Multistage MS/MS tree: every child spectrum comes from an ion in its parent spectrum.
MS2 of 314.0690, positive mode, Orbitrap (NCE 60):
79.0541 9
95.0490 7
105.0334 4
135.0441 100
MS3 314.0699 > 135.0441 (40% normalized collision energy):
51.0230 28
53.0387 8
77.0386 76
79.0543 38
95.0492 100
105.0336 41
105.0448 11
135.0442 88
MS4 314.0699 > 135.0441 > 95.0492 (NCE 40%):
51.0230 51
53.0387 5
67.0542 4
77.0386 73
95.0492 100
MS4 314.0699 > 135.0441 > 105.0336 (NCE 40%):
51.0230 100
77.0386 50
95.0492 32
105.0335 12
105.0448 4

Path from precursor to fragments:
C16H13ClN3O2+ -(C8H6ClN3)-> C8H7O2+ -(C2O)-> C6H7O+
C16H13ClN3O2+ -(C8H6ClN3)-> C8H7O2+ -(CH2O)-> C7H5O+
Q: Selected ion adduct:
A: [M+H]+
Q: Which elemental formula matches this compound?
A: C16H12ClN3O2
Q: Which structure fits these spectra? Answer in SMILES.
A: c1(CNc2ncnc3ccc(Cl)cc23)ccc2c(c1)OCO2
Q: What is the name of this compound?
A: MBCQ
